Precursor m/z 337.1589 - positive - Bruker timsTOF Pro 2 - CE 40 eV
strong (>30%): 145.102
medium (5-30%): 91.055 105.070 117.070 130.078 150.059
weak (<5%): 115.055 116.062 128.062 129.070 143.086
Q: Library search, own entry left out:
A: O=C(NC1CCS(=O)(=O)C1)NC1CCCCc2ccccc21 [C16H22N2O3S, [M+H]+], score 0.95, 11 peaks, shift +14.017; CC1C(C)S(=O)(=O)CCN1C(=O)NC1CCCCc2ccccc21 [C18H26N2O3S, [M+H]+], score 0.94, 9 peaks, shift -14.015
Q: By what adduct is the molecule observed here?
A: [M+H]+
Q: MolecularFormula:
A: C17H24N2O3S
Q: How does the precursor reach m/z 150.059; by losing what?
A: C12H13NO
Q: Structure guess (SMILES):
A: CC1CS(=O)(=O)CCN1C(=O)NC1CCCCc2ccccc21
